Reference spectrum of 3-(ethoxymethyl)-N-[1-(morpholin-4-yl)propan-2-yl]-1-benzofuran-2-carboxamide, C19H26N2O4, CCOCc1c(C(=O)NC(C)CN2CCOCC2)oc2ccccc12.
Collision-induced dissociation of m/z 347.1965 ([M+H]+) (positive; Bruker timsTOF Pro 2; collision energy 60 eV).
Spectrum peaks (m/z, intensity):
Mass | 77.039 | 100.076 | 103.055 | 115.055 | 128.062 | 128.107 | 129.070 | 131.050 | 145.065 | 159.045 | 171.045 | 186.092
Rel. Int. | 10 | 72 | 36 | 12 | 15 | 25 | 7 | 27 | 12 | 100 | 14 | 11
ann | C6H5+ | C5H10NO+ | C8H7+ | C9H7+ | C10H8+ | C7H14NO+ | C10H9+ | C9H7O+ | C10H9O+ | C10H7O2+ | C11H7O2+ | C12H12NO+
